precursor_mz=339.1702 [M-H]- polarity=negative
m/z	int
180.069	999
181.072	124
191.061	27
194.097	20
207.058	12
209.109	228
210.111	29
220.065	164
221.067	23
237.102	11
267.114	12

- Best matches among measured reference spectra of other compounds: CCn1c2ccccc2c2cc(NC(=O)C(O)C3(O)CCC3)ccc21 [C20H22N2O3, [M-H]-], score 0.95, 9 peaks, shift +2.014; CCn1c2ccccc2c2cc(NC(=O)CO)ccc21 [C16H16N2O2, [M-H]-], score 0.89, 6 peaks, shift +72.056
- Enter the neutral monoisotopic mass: 340.1787
- Top-ranked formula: C20H24N2O3
- Assigned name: N-(9-ethyl-9H-carbazol-3-yl)-2,3-dihydroxy-3-methylpentanamide
- Structure, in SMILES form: CCn1c2ccccc2c2cc(NC(=O)C(O)C(C)(O)CC)ccc21
- MS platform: Bruker timsTOF Pro 2
- Collision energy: 40 eV
- CCS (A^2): 190.1
